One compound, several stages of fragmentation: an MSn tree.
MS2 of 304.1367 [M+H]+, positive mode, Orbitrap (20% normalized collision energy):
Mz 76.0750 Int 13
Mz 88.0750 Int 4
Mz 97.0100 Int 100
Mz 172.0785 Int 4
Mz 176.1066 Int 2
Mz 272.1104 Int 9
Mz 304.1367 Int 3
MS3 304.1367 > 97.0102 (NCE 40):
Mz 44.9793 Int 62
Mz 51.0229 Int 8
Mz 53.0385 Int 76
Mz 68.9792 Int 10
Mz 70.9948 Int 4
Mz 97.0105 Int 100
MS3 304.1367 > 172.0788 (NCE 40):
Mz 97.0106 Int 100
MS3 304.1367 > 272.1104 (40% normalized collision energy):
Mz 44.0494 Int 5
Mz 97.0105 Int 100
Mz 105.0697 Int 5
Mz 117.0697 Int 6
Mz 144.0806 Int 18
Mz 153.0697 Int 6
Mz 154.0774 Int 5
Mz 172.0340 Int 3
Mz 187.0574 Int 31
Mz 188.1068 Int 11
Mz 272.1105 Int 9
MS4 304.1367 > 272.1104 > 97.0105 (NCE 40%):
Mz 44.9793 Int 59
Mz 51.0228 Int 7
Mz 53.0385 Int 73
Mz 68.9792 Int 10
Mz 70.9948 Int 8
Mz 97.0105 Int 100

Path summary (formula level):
C17H22NO2S+ -(C12H17NO2)-> C5H5S+
C17H22NO2S+ -(C9H8O)-> C8H14NOS+
C17H22NO2S+ -(CH4O)-> C16H18NOS+ -(C11H13NO)-> C5H5S+
Elemental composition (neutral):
C17H21NO2S
Translate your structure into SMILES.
COCCN(Cc1ccsc1)C(=O)CCc1ccccc1
